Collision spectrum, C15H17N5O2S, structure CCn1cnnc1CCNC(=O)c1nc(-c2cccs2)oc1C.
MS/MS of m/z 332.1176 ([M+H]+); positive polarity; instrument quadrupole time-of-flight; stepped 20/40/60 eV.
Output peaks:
94.9960 24 / 96.0565 419 <C4H6N3+> / 122.0065 165 <C6H4NS+> / 124.0874 999 <C6H10N3+> / 150.0016 52 <C7H4NOS+> / 164.0169 48 <C8H6NOS+> / 167.0933 27 <C7H11N4O+> / 192.0121 126 <C9H6NO2S+> / 314.1077 69 <C15H16N5OS+> / 332.1183 961 <C15H18N5O2S+>
CCS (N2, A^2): 183.9
